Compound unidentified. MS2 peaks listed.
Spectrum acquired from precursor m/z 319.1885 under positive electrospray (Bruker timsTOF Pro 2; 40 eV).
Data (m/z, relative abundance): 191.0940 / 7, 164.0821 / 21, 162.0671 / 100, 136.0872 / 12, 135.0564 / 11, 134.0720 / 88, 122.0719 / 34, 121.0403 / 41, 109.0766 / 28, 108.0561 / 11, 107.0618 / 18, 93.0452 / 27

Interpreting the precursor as [M+H]+ gives M = 319.1885 - 1.0073, i.e. 318.1812 Da.
25 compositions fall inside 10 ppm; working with C15H22N6O2 (+2.5 ppm; RDBE 8).
Fragment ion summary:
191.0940 C9H11N4O+, loss of C6H12N2O
164.0821 C8H10N3O+, loss of C7H13N3O
162.0671 C8H8N3O+, loss of C7H15N3O
Putative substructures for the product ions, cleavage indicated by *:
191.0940 *CC1(C)CN(C(=O)c2nnn(*)c2C)C1
What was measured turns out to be c1(C)c(C(=O)N2CC(C)(CCOC)C2)nnn1-c1ccn(C)n1, i.e. C15H22N6O2.
